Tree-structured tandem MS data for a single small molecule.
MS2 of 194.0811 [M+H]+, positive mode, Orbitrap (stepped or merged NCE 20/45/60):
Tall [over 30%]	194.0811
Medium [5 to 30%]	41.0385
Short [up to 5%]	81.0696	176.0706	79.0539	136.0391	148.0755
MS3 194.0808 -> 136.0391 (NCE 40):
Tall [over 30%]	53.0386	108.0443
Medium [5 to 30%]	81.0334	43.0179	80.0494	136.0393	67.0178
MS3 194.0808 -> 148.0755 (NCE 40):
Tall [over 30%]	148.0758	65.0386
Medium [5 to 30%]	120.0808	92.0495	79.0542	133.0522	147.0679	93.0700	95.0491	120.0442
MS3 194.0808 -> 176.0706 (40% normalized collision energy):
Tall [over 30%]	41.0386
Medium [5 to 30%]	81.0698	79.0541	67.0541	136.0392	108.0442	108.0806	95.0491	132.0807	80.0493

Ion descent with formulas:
C10H12NO3+ -(C3H6O)-> C7H6NO2+
C10H12NO3+ -(CH2O2)-> C9H10NO+
C10H12NO3+ -(H2O)-> C10H10NO2+
- Formula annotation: C10H11NO3
- Deduced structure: Cc1cc(=O)c(C(=O)O)cn1C1CC1
